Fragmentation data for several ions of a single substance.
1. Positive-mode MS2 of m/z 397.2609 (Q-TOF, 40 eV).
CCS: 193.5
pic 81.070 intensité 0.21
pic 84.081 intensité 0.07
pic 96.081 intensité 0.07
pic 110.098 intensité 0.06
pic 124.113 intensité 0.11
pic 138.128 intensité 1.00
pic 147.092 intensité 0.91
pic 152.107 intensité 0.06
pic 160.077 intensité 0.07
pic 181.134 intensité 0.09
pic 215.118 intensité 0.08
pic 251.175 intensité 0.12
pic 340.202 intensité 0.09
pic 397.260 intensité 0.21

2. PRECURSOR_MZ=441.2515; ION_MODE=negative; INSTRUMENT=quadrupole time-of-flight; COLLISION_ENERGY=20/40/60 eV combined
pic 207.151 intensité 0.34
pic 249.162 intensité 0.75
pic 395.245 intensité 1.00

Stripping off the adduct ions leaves 396.2536 from 397.2609 as [M+H]+; 396.2533 from 441.2515 as [M+HCOO]-.
- Which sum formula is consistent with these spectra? C23H32N4O2
- Assigned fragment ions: from the [M+H]+ precursor, 251.175 C14H23N2O2+, 147.092 C9H11N2+, 138.128 C9H16N+, 124.113 C8H14N+, 81.070 C6H9+
- Top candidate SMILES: O=C(NCC1CCCCN1C1CC1)C1CCC(=O)N(C2CC2)C1c1ccncc1
